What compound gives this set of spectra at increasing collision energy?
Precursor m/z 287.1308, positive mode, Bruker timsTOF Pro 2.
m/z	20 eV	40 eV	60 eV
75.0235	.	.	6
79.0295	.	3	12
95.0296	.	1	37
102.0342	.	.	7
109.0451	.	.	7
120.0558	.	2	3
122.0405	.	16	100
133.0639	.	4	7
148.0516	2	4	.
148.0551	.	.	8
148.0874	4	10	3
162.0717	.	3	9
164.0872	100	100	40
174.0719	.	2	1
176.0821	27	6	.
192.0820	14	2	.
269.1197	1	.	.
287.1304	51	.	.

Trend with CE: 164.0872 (C10H11FN+) dominant early, 122.0405 (C7H5FN+) dominant late.
Q: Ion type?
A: [M+H]+
Q: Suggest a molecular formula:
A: C15H15FN4O
Q: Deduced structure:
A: O=C1C(Nc2cnccn2)CCCN1c1ccccc1F
